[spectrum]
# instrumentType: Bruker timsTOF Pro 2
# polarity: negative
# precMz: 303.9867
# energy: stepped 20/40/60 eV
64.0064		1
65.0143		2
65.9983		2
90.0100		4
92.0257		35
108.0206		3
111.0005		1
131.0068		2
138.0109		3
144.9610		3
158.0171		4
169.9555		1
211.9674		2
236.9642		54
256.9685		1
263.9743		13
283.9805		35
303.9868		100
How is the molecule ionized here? [M-H]-
MolecularFormula: C11H7Cl2F2N3O
Give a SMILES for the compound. O=C(Nc1cnn(C(F)F)c1)c1cc(Cl)cc(Cl)c1
